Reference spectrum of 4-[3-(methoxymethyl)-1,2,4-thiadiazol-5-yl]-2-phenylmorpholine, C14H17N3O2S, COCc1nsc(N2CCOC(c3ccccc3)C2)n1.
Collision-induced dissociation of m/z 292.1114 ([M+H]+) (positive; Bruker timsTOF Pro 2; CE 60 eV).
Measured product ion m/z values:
71.9914=100 77.0393=43
91.0550=99 116.0498=33
117.0701=38 121.0118=36
134.0184=45 175.0324=33
Ion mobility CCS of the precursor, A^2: 167.8
